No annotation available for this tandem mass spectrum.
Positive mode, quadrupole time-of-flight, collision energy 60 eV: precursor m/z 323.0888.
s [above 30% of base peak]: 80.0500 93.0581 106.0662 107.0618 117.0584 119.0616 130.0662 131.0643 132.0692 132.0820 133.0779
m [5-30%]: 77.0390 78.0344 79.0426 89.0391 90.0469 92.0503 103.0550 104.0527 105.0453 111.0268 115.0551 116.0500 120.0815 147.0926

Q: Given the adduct [M+H]+, what is the neutral mass? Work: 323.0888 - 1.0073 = 322.0815 Da.
Taking C15H18N2O2S2 from the 82 candidates at 10 ppm (+1.7 ppm error, RDBE 8).
Given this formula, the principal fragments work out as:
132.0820 C9H10N+, loss of C6H9NO2S2
132.0692 C8H8N2+, loss of C7H11O2S2
130.0662 C9H8N+, loss of C6H11NO2S2
119.0616 C7H7N2+, loss of C8H12O2S2
117.0584 C8H7N+, loss of C7H12NO2S2
107.0618 C6H7N2+, loss of C9H12O2S2
106.0662 C7H8N+, loss of C8H11NO2S2
93.0581 C6H7N+, loss of C9H12NO2S2
80.0500 C5H6N+, loss of C10H13NO2S2
Substructure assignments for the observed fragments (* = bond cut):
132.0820 *C(c1cccnc1)C1CC1
130.0662 *C(c1cccnc1)C1CC1
107.0618 *NC(*)c1cccnc1
93.0581 *C(*)c1cccnc1
The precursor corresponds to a C15H18N2O2S2 species with structure Cc1cc(S(=O)(=O)NC(c2cccnc2)C2CC2)c(C)s1.
